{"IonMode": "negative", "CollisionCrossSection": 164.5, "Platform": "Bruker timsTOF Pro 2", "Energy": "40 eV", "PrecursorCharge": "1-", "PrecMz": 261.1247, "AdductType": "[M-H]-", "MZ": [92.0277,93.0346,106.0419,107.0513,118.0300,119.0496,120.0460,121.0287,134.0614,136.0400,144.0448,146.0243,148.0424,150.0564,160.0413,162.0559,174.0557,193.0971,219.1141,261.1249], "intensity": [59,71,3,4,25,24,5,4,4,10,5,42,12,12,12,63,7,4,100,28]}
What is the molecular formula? C14H18N2O3
Assigned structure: C1CN(C(=O)c2cccc(O)c2)CCCN1C(C)=O
